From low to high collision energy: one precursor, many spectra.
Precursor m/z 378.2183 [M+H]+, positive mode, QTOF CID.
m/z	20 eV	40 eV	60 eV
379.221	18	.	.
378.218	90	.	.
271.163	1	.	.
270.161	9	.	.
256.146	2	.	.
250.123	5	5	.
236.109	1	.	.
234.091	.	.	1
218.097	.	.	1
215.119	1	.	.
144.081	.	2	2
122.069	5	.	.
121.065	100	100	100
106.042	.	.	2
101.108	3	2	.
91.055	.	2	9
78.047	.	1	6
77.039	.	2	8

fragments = 121.065 C8H9O+
formula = C23H27N3O2
smiles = COc1ccc(CN2CCCN(C(=O)Cc3c[nH]c4ccccc34)CC2)cc1
